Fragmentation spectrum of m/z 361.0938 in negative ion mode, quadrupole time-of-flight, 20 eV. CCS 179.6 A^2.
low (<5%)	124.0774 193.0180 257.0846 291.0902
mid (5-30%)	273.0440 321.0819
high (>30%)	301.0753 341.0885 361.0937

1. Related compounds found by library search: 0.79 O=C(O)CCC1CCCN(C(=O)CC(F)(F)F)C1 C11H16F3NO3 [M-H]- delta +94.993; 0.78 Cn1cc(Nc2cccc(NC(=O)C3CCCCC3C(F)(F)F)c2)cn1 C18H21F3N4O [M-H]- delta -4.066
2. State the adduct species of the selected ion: [M-H]-
3. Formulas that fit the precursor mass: C16H18ClF3N2O2 (+0.5 ppm), C11H19Cl2F3N6 (+2.9 ppm), C15H23Cl2F3O2 (-4.5 ppm), C17H13F3N4O2 (+5.6 ppm), C20H12F2N4O (+8.7 ppm); 119 CHNOPSFCl formulas within 10 ppm
4. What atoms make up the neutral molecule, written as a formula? C16H18ClF3N2O2
5. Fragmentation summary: 341.0885 C16H16ClF2N2O2-, 321.0819 C16H15ClFN2O2-, 301.0753 C16H14ClN2O2-
6. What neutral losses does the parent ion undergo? FH (hydrogen fluoride) to 341.0885
7. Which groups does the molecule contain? alcohol, urea, benzene ring, pyrrolidine, trifluoromethyl, aryl chloride
8. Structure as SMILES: O=C(NC(c1ccc(Cl)cc1)C(F)(F)F)N1CCC2CCC(O)C21
